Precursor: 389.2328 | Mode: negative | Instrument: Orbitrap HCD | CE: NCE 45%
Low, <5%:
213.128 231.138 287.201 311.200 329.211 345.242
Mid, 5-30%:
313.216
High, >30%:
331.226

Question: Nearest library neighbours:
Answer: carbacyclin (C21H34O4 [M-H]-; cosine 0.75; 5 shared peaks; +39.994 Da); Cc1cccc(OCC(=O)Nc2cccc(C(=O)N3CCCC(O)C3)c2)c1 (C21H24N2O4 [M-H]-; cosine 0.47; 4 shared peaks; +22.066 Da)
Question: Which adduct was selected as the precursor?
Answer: [M-H]-
Question: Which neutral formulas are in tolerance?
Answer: C13H32F2N6O5 (-0.4 ppm), C23H34O5 (-1.4 ppm), C16H34N6O3S (-3.2 ppm), C21H33F3O3 (+4.9 ppm); 19 CHNOPSFCl formulas within 5 ppm
Question: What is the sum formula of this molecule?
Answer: C23H34O5
Question: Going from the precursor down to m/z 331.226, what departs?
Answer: C2H2O2
Question: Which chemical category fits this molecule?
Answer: Benzenoids > Benzene and substituted derivatives > Phenoxyacetic acid derivatives
Question: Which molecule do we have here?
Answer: Treprostinil
Question: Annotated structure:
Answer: CCCCCC(O)CCC1C(O)CC2Cc3c(cccc3OCC(=O)O)CC21
